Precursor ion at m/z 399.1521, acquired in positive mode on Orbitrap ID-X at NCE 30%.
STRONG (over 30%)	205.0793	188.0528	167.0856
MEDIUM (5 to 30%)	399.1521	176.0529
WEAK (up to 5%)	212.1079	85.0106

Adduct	[M+H]+
Formula	C25H22N2OS
Smiles	O=C(NCCc1csc(-c2ccccc2)n1)C(c1ccccc1)c1ccccc1
